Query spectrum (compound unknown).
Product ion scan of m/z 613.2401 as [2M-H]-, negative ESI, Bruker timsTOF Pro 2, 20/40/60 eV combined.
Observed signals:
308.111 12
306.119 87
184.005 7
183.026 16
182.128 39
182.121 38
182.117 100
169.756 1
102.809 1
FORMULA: C16H21NO3S
SMILES: s1ccc(CC(=O)N2C(C(=O)O)CCC3CCCCC32)c1
NAME: 1-[2-(thiophen-3-yl)acetyl]-decahydroquinoline-2-carboxylic acid
